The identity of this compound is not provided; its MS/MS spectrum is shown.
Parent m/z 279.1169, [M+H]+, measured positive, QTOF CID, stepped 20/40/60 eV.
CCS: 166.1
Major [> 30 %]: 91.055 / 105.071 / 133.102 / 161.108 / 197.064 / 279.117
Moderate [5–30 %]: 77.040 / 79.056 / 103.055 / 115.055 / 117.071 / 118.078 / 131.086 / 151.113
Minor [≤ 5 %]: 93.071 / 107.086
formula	C14H18N2O2S
smiles	Cc1nccn1S(=O)(=O)c1ccc(C(C)(C)C)cc1
name	1-(4-tert-butylbenzenesulfonyl)-2-methyl-1H-imidazole
